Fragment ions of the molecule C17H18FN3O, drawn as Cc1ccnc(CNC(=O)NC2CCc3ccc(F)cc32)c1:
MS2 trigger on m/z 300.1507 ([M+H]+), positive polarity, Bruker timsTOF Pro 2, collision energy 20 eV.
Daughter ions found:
106.066=0.113; 123.092=1.000; 135.061=0.083 <C9H8F+>; 149.072=0.570 <C8H9N2O+>; 166.098=0.035 <C8H12N3O+>; 300.151=0.038 <C17H19FN3O+>
Ion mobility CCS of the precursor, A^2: 172.9
